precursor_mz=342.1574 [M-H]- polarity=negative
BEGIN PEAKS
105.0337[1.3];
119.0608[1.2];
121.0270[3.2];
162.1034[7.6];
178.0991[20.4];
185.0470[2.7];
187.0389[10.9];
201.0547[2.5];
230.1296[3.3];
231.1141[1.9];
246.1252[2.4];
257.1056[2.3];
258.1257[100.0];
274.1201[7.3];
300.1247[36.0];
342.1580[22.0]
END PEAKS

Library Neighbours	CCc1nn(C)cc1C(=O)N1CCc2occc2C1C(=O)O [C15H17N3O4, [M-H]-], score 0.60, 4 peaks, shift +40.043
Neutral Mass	343.1644
Candidate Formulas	C17H21N5O3 (+0.7 ppm), C14H30FNO3S2 (-1.3 ppm), C16H25NO7 (+4.6 ppm), C14H27F2NO4S (+5.2 ppm), C11H26ClN5O5 (+7.1 ppm); 43 CHNOPSFCl formulas within 10 ppm
Formula	C17H21N5O3
Fragments	178.0991 C9H12N3O-, 162.1034 C9H12N3-
Smiles	Cc1oc2ncn(C)c(=O)c2c1C(=O)Nc1cc(CC(C)(C)C)n[nH]1
Instrument	Bruker timsTOF Pro 2
Collision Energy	stepped 20/40/60 eV
Ccs	193.5
